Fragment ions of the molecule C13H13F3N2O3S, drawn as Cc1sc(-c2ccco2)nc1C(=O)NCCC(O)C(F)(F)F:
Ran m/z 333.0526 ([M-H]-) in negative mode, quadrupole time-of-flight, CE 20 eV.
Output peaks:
mass=111.006, height=45 <C3H2F3O->
mass=112.002, height=10
mass=123.006, height=3 <C4H2F3O->
mass=164.017, height=22 <C8H6NOS->
mass=168.028, height=66 <C5H5F3NO2->
mass=207.024, height=100 <C9H7N2O2S->
mass=263.050, height=27 <C12H11N2O3S->
mass=333.051, height=91 <C13H12F3N2O3S->
